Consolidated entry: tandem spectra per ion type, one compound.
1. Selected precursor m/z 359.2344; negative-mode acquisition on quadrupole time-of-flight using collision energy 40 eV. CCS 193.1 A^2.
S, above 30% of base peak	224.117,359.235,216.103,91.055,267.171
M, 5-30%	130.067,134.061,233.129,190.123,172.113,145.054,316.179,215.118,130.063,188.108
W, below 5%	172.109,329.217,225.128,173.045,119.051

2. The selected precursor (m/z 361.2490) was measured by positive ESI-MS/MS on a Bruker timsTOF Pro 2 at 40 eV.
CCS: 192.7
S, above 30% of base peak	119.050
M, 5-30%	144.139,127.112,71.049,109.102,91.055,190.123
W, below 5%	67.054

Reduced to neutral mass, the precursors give 360.2417 from 359.2344 as [M-H]-; 360.2417 from 361.2490 as [M+H]+.
FORMULA	C21H32N2O3
FRAGMENTS	from the [M+H]+ precursor, 144.139 C8H18NO+; 127.112 C8H15O+; 119.050 C8H7O+; 109.102 C8H13+; 71.049 C4H7O+
SMILES	C1CCC(CCC(C)NC(=O)C(NC(=O)c2ccc(C)cc2)C(C)C)O1
NAME	3-methyl-2-[(4-methylphenyl)formamido]-N-[4-(oxolan-2-yl)butan-2-yl]butanamide
